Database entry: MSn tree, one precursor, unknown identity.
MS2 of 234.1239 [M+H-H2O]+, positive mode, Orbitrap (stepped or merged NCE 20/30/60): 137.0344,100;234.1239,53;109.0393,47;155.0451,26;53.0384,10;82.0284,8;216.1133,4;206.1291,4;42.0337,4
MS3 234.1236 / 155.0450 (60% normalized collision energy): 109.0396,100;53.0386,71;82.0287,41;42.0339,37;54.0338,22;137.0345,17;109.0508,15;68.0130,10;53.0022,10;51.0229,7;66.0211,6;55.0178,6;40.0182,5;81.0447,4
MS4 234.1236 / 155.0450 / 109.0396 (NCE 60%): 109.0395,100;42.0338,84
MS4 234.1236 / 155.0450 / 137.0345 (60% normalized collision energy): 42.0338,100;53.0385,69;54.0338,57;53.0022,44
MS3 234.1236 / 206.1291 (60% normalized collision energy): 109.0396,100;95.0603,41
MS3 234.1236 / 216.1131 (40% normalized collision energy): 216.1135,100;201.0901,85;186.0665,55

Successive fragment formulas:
C12H16N3O2+, minus CO gives C11H16N3O+
C12H16N3O2+, minus H2O gives C12H14N3O+
Question: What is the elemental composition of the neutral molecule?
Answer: C12H17N3O3
Question: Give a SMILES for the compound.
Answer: CC1CCN(C(=O)c2c(C(=O)O)cnn2C)CC1
